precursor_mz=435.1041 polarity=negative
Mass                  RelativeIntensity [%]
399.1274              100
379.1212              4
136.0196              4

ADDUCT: [M+Cl]-
NEUTRAL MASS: 400.1347
FORMULA: C20H18F2N4O3
FRAGMENTS: 399.1274 C20H17F2N4O3-, 379.1212 C20H16FN4O3-
NAME: N-(2,4-DIFLUOROPHENYL)-2-[3-(MORPHOLINE-4-CARBONYL)-1H-INDAZOL-1-YL]ACETAMIDE
SMILES: O=C(Cn1nc(C(=O)N2CCOCC2)c2ccccc21)Nc1ccc(F)cc1F
INSTRUMENT: Orbitrap ID-X
COLLISION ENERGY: 20% (normalized)
